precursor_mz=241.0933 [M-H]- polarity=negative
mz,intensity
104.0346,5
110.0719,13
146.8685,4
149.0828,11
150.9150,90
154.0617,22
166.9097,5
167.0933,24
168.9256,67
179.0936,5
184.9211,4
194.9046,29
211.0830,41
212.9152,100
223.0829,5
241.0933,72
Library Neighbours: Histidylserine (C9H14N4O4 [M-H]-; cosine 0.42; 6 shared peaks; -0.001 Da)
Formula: C9H14N4O4
Instrument: Orbitrap ID-X
Collision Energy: 20% (normalized)
